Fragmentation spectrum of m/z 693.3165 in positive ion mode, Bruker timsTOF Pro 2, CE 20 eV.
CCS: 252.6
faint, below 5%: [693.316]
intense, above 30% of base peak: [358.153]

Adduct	[2M+Na]+
Formula	C20H21N3O2
